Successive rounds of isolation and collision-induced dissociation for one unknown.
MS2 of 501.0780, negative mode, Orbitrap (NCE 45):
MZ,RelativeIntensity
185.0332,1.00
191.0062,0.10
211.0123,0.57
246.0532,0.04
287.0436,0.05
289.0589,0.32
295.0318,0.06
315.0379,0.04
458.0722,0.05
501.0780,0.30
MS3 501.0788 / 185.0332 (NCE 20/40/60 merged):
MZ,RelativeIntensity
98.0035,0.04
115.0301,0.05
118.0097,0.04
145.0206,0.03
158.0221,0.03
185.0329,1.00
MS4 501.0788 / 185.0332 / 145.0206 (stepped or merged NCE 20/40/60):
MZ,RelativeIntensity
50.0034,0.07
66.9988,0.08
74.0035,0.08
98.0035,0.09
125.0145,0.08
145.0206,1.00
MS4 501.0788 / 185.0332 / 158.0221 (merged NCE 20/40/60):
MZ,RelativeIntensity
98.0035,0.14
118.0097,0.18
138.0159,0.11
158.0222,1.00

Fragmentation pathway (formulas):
C24H11F6N4O2-, minus C16H7F3N2O2 gives C8H4F3N2-, minus F2H2 gives C8H2FN2-
C24H11F6N4O2-, minus C16H7F3N2O2 gives C8H4F3N2-, minus CHN gives C7H3F3N-
ADDUCT: [M-H]-
FORMULA: C24H12F6N4O2
NAME: DJ-V-159
SMILES: N#Cc1ccc(NC(=O)c2cccc(C(=O)Nc3ccc(C#N)c(C(F)(F)F)c3)c2)cc1C(F)(F)F
